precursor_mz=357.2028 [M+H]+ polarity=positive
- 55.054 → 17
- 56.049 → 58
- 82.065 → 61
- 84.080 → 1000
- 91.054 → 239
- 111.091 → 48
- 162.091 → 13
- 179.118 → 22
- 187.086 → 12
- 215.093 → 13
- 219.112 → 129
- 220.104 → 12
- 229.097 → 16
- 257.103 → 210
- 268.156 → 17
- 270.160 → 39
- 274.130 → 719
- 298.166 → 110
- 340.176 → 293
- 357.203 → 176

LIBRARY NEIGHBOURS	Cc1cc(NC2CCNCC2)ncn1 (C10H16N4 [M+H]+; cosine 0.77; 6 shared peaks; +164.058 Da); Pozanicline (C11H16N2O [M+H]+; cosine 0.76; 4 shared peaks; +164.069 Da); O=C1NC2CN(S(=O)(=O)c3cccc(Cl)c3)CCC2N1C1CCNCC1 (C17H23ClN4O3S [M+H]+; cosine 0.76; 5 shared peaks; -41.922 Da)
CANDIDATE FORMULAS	C23H26F2O (+1.0 ppm), C18H24N6O2 (-1.5 ppm), C15H33FN2O2S2 (-3.4 ppm), C13H27F3N6S (-4.1 ppm), C18H26F6 (+4.6 ppm); 26 CHNOPSFCl formulas within 5 ppm
FORMULA	C18H24N6O2
FRAGMENTS	340.176 C18H22N5O2+; 274.130 C13H16N5O2+; 84.080 C5H10N+
NEUTRAL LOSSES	H3N (ammonia) to 340.176
SMILES	NC(=O)CCN(Cc1ccccc1)C(=O)c1cn(C2CCNCC2)nn1
INSTRUMENT	Orbitrap ID-X
COLLISION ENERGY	20% (normalized)
